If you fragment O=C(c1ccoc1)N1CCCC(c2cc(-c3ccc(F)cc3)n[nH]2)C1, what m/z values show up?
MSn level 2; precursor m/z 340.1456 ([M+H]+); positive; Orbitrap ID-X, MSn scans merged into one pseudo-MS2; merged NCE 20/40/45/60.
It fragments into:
67.018 / 13 = C4H3O+
95.013 / 100 = C5H3O2+
175.067 / 5 = C10H8FN2+
229.113 / 29 = C14H14FN2+
244.124 / 18 = C14H15FN3+
272.119 / 9 = C15H15FN3O+
340.145 / 40 = C19H19FN3O2+
